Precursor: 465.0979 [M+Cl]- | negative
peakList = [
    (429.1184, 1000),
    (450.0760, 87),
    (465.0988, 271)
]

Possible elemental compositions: C15H26Cl2F2N6S (0.0 ppm), C21H20F2N4O2S (+2.3 ppm), C20H22ClF3N2O3 (+3.2 ppm), C15H23ClN8O3S (-4.0 ppm); 121 CHNOPSFCl formulas within 5 ppm
Neutral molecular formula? C20H22ClF3N2O3
Structure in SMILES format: CCOc1cccc(OCCN(C)C)c1C(=O)Nc1ccc(Cl)c(C(F)(F)F)c1
Which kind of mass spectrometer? Orbitrap ID-X
CE: 20% (normalized)
